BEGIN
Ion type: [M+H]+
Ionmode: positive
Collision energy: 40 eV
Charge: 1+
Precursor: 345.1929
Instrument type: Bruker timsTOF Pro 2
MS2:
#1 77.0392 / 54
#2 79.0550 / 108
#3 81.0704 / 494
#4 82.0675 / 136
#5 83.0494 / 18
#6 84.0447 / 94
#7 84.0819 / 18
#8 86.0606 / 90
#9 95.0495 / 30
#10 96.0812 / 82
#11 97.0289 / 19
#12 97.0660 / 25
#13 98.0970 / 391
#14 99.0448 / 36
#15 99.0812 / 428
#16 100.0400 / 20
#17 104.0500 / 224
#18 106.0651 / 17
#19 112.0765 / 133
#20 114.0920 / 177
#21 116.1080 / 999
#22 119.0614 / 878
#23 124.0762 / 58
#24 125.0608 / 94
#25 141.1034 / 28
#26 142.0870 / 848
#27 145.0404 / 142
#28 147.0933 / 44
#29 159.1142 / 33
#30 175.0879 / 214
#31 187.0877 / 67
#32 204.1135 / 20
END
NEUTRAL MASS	344.1848
FORMULA	C18H24N4O3
SMILES	CC(CNC(=O)N1CCC(C)C1CO)c1nc(-c2ccccc2)no1
NAME	2-(hydroxymethyl)-3-methyl-N-[2-(3-phenyl-1,2,4-oxadiazol-5-yl)propyl]pyrrolidine-1-carboxamide
